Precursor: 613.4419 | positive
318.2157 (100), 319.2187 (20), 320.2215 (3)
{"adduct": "[2M+Na]+", "formula": "C16H29N3O2", "instrument": "Bruker timsTOF Pro 2", "collision_energy": "40 eV", "ccs": "250.3"}
